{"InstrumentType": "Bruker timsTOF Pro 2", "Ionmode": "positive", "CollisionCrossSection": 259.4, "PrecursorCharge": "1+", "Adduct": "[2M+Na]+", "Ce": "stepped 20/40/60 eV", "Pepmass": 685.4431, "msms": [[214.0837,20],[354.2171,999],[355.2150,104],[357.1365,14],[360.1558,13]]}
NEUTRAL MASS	331.2260
FORMULA	C19H29N3O2
SMILES	CC(C)Oc1ccccc1CNC(=O)N1CCC(N2CCCC2)C1
